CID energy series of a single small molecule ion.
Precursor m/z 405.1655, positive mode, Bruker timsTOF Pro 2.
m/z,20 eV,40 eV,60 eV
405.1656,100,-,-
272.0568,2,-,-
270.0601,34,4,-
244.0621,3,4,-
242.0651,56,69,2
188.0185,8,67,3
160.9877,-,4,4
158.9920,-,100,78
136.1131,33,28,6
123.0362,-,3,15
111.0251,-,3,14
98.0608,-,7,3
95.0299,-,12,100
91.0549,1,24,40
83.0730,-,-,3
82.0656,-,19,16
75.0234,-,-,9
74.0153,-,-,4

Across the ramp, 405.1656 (C21H26FN2O3S+) is the base peak at the low end and 95.0299 (C6H4F+) at the high end.
- By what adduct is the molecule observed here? [M+H]+
- Assign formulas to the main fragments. 270.0601 C12H13FNO3S+; 242.0651 C11H13FNO2S+; 188.0185 C7H7FNO2S+; 158.9920 C6H4FO2S+; 95.0299 C6H4F+; 82.0656 C5H8N+
- Elemental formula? C21H25FN2O3S
- Structure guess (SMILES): O=C(NCCCc1ccccc1)C1CCN(S(=O)(=O)c2ccccc2F)CC1
